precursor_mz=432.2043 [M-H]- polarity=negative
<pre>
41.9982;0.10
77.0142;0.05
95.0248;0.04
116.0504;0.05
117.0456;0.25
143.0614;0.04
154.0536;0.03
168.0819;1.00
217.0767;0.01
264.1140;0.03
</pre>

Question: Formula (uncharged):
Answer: C24H27N5O3
Question: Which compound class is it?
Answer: Organoheterocyclic compounds > Diazines > Pyrimidines and pyrimidine derivatives
Question: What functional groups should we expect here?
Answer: amide, aniline nitrogen, benzene ring, pyrimidine
Question: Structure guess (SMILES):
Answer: c1(N(c2ccccc2)c2ccccc2)ncc(C(=O)NCCCCCCC(=O)NO)cn1
Question: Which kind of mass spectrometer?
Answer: Orbitrap ID-X
Question: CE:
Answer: 60% (normalized)
